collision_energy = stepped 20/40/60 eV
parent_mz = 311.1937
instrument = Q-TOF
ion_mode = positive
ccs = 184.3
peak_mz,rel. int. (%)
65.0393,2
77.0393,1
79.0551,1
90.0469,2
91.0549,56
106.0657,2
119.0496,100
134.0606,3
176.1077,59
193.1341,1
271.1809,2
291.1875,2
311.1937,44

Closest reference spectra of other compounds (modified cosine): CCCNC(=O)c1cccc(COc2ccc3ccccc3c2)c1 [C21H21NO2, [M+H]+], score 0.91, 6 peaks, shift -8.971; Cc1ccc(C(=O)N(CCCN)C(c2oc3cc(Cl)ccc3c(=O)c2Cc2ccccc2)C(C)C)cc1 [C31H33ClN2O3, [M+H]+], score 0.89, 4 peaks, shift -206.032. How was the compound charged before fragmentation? [M+H]+. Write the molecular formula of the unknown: C17H24F2N2O. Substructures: amide, secondary amine, benzene ring. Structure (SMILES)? CCCNC(=O)c1cccc(CNC2CC(CF)(CF)C2)c1.
